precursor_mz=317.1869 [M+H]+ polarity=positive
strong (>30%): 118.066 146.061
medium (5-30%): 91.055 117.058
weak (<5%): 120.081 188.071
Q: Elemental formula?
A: C18H24N2O3
Q: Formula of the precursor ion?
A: C18H25N2O3+
Q: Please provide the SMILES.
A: CCC1(CO)CCCN1C(=O)c1ccc2c(c1)CCN2C(C)=O
Q: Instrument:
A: Bruker timsTOF Pro 2
Q: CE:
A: 60 eV
Q: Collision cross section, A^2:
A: 179.4
